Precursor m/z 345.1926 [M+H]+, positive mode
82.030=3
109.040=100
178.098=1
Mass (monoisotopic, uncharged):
344.1848
Neutral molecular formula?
C18H24N4O3
Label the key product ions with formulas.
109.040 C5H5N2O+; 82.030 C4H4NO+
Identify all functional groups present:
amide; methoxy; tertiary amine; benzene ring; piperazine; pyrazole
Deduced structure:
COc1ccc(OCCN2CCN(C(=O)c3cnn(C)c3)CC2)cc1
MS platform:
Bruker timsTOF Pro 2
Which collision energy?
60 eV
Collision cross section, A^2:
191.9
